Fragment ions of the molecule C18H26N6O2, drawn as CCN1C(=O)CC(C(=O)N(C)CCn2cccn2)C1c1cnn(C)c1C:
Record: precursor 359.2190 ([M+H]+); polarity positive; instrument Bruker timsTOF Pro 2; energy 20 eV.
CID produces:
strong: 234.1242
medium: 126.1030,138.0554,195.1133,206.1294,263.1503
weak: 152.1186,291.1821,314.1614,359.2198
